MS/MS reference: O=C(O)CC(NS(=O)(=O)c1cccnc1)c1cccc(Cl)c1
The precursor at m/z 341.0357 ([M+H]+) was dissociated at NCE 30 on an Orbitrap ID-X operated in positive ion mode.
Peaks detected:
abundant [over 30%]:
141.0103 159.0224
less abundant [5 to 30%]:
43.0180 198.0319 281.0153
low abundance [up to 5%]:
113.0153 185.0019 341.0360
